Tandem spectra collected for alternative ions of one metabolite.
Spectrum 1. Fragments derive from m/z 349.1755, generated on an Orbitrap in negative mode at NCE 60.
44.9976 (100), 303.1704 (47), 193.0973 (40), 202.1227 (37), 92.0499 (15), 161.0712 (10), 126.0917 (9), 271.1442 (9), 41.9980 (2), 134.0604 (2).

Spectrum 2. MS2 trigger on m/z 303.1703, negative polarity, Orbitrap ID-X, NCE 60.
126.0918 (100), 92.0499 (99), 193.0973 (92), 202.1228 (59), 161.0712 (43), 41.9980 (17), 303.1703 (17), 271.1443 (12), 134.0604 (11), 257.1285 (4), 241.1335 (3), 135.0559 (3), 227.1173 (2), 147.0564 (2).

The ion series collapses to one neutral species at 304.1773 from 349.1755 as [M+HCOO]-; 304.1776 from 303.1703 as [M-H]-.
formula: C17H24N2O3
fragments: from the [M+HCOO]- precursor, 303.1704 C17H23N2O3-, 202.1227 C13H16NO-, 193.0973 C10H13N2O2-, 161.0712 C9H9N2O-, 92.0499 C6H6N-
smiles: COCCNC(=O)c1cccc(NC(=O)C2CCCCC2)c1
name: 3-[(cyclohexylcarbonyl)amino]-N-(2-methoxyethyl)benzamide
